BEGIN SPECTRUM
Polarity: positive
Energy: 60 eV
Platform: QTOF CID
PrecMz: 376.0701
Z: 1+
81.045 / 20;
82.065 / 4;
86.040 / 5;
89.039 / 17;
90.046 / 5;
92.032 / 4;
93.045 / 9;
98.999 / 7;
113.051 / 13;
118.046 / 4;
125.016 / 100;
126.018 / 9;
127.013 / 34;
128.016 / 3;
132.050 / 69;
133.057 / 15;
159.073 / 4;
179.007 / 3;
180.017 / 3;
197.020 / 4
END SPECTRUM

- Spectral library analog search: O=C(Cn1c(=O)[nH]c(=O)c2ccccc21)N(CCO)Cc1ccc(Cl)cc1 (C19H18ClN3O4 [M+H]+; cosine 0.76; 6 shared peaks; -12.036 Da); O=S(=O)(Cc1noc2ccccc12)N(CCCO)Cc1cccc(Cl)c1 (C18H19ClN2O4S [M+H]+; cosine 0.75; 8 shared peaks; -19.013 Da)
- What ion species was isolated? [M+H]+
- Composition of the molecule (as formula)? C15H16ClF2N3O2S
- What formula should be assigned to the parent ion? C15H17ClF2N3O2S+
- Give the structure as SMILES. c1(CN(C2CC2)S(=O)(=O)c2cnn(CC(F)F)c2)ccc(Cl)cc1
